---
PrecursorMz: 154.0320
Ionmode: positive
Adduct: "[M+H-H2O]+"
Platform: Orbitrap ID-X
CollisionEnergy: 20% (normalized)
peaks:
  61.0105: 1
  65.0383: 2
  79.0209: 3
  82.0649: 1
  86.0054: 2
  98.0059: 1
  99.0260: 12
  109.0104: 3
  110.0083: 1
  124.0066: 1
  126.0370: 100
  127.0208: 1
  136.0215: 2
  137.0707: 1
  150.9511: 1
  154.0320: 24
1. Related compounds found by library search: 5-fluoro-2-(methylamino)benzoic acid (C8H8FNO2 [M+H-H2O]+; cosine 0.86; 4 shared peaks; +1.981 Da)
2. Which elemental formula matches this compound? C7H9NO2S
3. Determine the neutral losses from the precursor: CO (carbon monoxide) to 126.0370
4. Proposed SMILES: CC(C)c1scnc1C(=O)O
